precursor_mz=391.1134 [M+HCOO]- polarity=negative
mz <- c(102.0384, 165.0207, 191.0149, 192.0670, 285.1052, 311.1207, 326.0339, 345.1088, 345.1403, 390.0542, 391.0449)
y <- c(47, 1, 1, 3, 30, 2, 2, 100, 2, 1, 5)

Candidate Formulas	C12H27ClN2O3S2 (+0.1 ppm), C15H20F2N2O3S (-3.1 ppm), C10H15F5N6O2 (-7.1 ppm), C14H20F5O2P (+8.9 ppm); 88 CHNOPSFCl formulas within 10 ppm
Formula	C15H20F2N2O3S
Precursor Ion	C16H21F2N2O5S-
Groups	methoxy, urea, thioether, benzene ring
Smiles	COc1ccc(CCNC(=O)N2CCSCC2)cc1OC(F)F
Instrument	Bruker timsTOF Pro 2
Collision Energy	20/40/60 eV combined
Ccs	181.0
